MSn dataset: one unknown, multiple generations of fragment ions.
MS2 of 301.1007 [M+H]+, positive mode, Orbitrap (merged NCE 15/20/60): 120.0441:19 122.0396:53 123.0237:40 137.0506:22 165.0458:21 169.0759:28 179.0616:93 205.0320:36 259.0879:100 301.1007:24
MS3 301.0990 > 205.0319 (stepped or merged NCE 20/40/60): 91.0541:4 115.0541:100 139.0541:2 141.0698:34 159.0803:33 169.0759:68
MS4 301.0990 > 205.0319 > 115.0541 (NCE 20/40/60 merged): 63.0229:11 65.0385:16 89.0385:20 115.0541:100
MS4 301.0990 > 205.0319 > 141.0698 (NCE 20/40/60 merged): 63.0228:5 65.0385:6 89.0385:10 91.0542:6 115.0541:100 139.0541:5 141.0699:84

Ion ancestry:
C16H17N2O2S+ -(C5H8N2)-> C11H9O2S+ -(O2S)-> C11H9+
Q: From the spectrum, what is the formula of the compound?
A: C16H16N2O2S
Q: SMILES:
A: Cc1ccc2cc(S(=O)(=O)n3nc(C)cc3C)ccc2c1
